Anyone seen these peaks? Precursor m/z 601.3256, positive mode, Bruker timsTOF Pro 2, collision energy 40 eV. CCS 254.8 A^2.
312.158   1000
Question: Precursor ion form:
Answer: [2M+Na]+
Question: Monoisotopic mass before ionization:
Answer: 289.1678
Question: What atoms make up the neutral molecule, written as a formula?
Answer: C17H23NO3
Question: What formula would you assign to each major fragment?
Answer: 312.158 C17H23NNaO3+
